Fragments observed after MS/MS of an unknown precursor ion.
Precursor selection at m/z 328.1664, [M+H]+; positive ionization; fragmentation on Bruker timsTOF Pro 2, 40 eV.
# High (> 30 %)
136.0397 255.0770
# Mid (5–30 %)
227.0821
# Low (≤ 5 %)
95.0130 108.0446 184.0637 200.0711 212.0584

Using [M+H]+, the arithmetic 328.1664 - 1.0073 gives 327.1591 Da for M.
36 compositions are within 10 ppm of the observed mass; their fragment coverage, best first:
C18H21N3O3 +2.5 ppm, 100%
C11H18FN9O2 +7.3 ppm, 80%
C12H22N7O2P +5.7 ppm, 77%
C15H22FN3O4 -1.0 ppm, 66%
C16H26NO4P -2.5 ppm, 66%
Given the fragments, C18H21N3O3 is the most plausible formula (+2.5 ppm; RDBE 10).
Assign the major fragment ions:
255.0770 C14H11N2O3+, loss of diethylamine (C4H11N)
227.0821 C13H11N2O2+, loss of C5H11NO
212.0584 C12H8N2O2+, loss of C6H14NO
136.0397 C7H6NO2+, loss of C11H16N2O
108.0446 C6H6NO+, loss of C12H16N2O2
Substructure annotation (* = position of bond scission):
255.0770 *C(=O)c1cccc(NC(=O)c2ccc(OC)nc2)c1
227.0821 *c1cccc(NC(=O)c2ccc(OC)nc2)c1
212.0584 *Oc1ccc(C(=O)Nc2cccc(*)c2)cn1
136.0397 *C(=O)c1ccc(OC)nc1
Assigned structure CCN(CC)C(=O)c1cccc(NC(=O)c2ccc(OC)nc2)c1; molecular formula C18H21N3O3.
